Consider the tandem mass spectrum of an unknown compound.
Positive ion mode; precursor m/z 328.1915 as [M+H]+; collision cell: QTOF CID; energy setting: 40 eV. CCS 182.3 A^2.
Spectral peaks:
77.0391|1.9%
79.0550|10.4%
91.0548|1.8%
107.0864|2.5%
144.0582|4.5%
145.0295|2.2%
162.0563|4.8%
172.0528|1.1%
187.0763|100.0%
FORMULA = C20H25NO3
SMILES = CC(C)c1ccc2occ(C(=O)N3CCC(O)C34CCCC4)c2c1
